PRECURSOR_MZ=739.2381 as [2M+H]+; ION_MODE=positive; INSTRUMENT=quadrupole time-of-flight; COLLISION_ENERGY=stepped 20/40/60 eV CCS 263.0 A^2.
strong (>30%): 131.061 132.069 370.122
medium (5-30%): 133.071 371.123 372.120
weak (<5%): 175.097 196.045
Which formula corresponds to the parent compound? C19H19N3O3S. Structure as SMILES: CC(=O)N1c2ccc(S(=O)(=O)Nc3ccc4[nH]ccc4c3)cc2CC1C.
